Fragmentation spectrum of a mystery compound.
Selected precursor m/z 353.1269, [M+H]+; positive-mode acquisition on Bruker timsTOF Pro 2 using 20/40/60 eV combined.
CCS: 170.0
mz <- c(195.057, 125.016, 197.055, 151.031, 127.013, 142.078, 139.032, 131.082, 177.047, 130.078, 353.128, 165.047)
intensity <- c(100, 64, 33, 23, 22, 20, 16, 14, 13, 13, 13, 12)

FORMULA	C17H21ClN2O4
SMILES	c1ccc(C2(C(=O)N3CCOC(C(N)=O)C3)CCOCC2)c(Cl)c1
